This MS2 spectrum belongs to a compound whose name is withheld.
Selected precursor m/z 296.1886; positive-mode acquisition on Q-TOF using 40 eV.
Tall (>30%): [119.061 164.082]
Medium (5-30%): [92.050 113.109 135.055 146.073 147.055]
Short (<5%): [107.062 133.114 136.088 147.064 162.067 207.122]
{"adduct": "[M+H]+", "precursor_ion": "C14H23FN5O+", "fragments": "164.082 C8H10N3O+, 147.055 C8H7N2O+, 119.061 C7H7N2+", "formula": "C14H22FN5O", "rdbe": "6", "smiles": "CC1(F)CNCCN(C(=O)c2cn[nH]c2C2CCNC2)C1", "name": "6-fluoro-6-methyl-1-[5-(pyrrolidin-3-yl)-1H-pyrazole-4-carbonyl]-1,4-diazepane"}
